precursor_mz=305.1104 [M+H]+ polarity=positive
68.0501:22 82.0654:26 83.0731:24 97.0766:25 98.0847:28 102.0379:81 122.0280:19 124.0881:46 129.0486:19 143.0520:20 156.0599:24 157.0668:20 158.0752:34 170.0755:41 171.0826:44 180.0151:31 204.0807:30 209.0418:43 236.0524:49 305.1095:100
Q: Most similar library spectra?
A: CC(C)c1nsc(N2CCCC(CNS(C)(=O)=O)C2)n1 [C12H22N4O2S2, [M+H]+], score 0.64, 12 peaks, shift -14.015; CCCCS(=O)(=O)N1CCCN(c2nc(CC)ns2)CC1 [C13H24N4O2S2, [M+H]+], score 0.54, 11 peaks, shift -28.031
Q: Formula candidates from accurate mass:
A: C9H14F2N8S (+0.3 ppm), C11H20N4O2S2 (+1.2 ppm), C9H22FN2O4PS (+3.1 ppm); 47 CHNOPSFCl formulas within 10 ppm
Q: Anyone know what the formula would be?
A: C11H20N4O2S2
Q: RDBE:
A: 4
Q: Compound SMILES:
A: CCCc1nsc(N2CCCN(S(C)(=O)=O)CC2)n1
Q: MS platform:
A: Bruker timsTOF Pro 2
Q: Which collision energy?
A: 40 eV
Q: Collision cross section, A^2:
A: 160.6
